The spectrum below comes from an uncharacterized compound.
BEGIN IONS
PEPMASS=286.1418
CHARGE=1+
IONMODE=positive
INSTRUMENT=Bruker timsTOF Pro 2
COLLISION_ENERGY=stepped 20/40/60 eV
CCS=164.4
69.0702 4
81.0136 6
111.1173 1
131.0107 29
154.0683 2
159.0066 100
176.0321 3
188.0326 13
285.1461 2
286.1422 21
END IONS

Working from [M+H-H2O]+: M = 286.1418 + 17.0033 = 303.1451 Da.
Mass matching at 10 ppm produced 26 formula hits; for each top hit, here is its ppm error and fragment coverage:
C10H18FN7O3 -1.4 ppm, 89%
C15H20F3NO2 +1.6 ppm, 99%
C9H22FN3O7 +3.0 ppm, 93%
C11H22N5O3P -3.1 ppm, 93%
C12H22ClN5O2 -3.7 ppm, 93%
Fragment-based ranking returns C15H20F3NO2; error = +1.6 ppm, RDBE = 5.
How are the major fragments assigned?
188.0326 C8H5F3NO+, loss of C7H14
159.0066 C7H2F3O+, loss of C8H17N
131.0107 C6H2F3+, loss of C9H17NO
69.0702 C5H9+, loss of C10H10F3NO
It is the C15H20F3NO2 compound drawn as CC(C)CC(CCO)CNC(=O)c1cc(F)c(F)c(F)c1.
